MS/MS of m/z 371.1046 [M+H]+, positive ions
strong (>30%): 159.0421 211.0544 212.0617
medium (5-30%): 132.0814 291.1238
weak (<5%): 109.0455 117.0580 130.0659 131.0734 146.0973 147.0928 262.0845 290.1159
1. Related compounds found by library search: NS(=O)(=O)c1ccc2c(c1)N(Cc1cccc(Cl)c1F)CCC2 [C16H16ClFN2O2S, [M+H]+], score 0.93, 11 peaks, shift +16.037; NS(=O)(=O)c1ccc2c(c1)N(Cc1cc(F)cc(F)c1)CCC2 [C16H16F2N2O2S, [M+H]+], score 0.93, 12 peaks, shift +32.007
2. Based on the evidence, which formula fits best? C17H17F3N2O2S
3. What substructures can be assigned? aniline nitrogen, sulfonamide, benzene ring, trifluoromethyl
4. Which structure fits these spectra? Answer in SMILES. c1cccc(C(F)(F)F)c1CN1CCCc2ccc(S(N)(=O)=O)cc21
5. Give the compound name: 1-{[2-(trifluoromethyl)phenyl]methyl}-1,2,3,4-tetrahydroquinoline-7-sulfonamide
6. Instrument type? Bruker timsTOF Pro 2
7. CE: 40 eV
8. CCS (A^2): 174.7
